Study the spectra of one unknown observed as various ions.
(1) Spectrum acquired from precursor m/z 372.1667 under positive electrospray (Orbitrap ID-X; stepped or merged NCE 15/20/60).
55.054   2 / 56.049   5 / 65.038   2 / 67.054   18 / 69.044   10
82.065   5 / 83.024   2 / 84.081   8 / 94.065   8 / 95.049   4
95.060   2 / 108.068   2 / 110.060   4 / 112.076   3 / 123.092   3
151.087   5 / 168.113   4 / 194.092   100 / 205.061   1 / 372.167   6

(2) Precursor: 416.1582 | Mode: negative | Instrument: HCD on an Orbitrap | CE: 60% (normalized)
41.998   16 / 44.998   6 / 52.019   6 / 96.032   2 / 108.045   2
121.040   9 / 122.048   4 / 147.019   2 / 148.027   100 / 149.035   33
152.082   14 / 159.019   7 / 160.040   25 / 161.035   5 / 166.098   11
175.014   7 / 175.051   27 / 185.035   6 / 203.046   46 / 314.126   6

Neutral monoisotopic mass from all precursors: 371.1594 from 372.1667 as [M+H]+; 371.1600 from 416.1582 as [M+HCOO]-.
What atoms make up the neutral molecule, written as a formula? C18H21N5O4
Product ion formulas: from the [M+H]+ precursor, 194.092 C9H12N3O2+; 94.065 C6H8N+; 84.081 C5H10N+; 69.044 C3H5N2+; 67.054 C5H7+
What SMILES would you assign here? Cc1noc(C2CCN(C(=O)Nc3ccc4c(c3)NC(=O)C(C)O4)CC2)n1
